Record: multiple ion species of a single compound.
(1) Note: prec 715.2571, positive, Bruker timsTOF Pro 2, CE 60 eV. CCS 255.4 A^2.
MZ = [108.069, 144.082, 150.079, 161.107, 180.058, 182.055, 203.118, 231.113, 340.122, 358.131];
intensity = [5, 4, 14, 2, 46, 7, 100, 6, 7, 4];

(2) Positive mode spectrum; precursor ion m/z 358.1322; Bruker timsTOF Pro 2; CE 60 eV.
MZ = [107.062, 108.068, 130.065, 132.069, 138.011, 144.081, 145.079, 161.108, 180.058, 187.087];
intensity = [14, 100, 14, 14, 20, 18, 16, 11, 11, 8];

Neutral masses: 357.1249 from 715.2571 as [2M+H]+; 357.1249 from 358.1322 as [M+H]+.
1. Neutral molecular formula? C19H20ClN3O2
2. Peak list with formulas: from the [2M+H]+ precursor, 340.122 C19H19ClN3O+, 231.113 C13H15N2O2+, 203.118 C12H15N2O+, 180.058 C10H11ClN+, 108.069 C6H8N2+
3. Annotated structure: C(C)(=O)Nc1ccc(NC2CCCN(c3ccccc3Cl)C2=O)cc1
